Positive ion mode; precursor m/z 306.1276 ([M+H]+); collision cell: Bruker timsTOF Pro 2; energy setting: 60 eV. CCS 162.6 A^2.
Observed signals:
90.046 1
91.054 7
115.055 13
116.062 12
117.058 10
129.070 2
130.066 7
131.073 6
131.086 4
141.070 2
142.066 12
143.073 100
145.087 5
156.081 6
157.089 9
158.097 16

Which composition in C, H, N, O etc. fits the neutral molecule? C15H19N3O2S. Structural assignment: Cc1cccc2c(CCNS(=O)(=O)CCCC#N)c[nH]c12.
